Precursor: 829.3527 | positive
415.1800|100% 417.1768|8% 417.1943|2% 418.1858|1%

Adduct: [2M+H]+
Formula: C21H26N4O3S
Fragments: 415.1800 C21H27N4O3S+
Instrument: Bruker timsTOF Pro 2
Collision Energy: 20 eV
Ccs: 283.2
